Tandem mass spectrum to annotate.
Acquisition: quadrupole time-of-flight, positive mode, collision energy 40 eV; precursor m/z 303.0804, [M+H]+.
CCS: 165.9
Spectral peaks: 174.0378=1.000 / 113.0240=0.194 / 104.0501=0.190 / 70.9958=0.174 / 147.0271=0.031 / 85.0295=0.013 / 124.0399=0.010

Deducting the [M+H]+ adduct from the precursor gives 303.0804 - 1.0073 = 302.0731 Da.
Elemental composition C15H14N2O3S (+2.0 ppm, RDBE 10), picked from 59 formulas within 10 ppm.
How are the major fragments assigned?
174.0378 C10H8NS+, loss of C5H7NO3
113.0240 C5H5O3+, loss of C10H10N2S
Candidate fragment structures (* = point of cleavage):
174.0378 *Cc1csc(-c2ccccc2)n1
113.0240 *C(=O)C1CC1C(=O)O
Everything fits c1ccc(-c2nc(CNC(=O)C3CC3C(=O)O)cs2)cc1, a C15H14N2O3S molecule.
Stereochemical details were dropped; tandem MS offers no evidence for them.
